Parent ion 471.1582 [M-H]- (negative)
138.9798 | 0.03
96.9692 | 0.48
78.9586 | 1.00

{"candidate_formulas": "C18H31Cl2FN4O5 (-0.2 ppm), C22H30FO8P (-1.6 ppm), C12H32Cl2FN8O4P (+2.0 ppm), C21H30Cl2F4N2O (-3.5 ppm), C19H34ClFN2O4S2 (+4.7 ppm); 153 CHNOPSFCl formulas within 5 ppm", "formula": "C22H30FO8P", "smiles": "C12(C)CC(O)C3(F)C(CCC4=CC(=O)C=CC43C)C1CC(C)C2(O)C(=O)COP(=O)(O)O", "name": "dexamethasone phosphate", "instrument": "Orbitrap ID-X", "collision_energy": "NCE 45%"}
